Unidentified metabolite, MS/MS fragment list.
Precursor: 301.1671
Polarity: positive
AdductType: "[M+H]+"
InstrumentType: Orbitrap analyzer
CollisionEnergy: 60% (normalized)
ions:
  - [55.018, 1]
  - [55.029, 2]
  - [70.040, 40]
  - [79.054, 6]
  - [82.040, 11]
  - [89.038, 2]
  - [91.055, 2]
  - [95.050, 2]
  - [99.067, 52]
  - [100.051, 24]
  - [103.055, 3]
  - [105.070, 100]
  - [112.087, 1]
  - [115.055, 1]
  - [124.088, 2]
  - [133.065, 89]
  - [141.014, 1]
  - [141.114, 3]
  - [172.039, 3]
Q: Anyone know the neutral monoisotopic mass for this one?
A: 300.1586
Q: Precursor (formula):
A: C16H21N4O2+
Q: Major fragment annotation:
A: 133.065 C9H9O+; 105.070 C8H9+; 99.067 C3H7N4+; 82.040 C3H4N3+; 70.040 C2H4N3+
Q: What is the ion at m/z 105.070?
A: C8H9+
Q: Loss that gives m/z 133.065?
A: C7H12N4O
Q: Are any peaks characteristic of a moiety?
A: 91.055 = benzyl/tropylium
Q: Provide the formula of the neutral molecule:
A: C16H20N4O2
Q: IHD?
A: 9
Q: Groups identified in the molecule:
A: amide; benzene ring
Q: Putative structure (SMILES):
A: C(=O)(NCc1nncn1C(C)C)C1CCOc2ccccc21
